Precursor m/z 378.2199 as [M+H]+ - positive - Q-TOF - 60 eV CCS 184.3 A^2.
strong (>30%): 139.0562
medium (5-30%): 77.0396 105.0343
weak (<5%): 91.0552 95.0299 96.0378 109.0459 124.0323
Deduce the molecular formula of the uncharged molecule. C20H28FN3O3. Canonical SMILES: COc1ccc(CN2CCN(C(=O)C3CCN(C(C)=O)CC3)CC2)cc1F. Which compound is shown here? 1-(4-{4-[(3-fluoro-4-methoxyphenyl)methyl]piperazine-1-carbonyl}piperidin-1-yl)ethan-1-one.
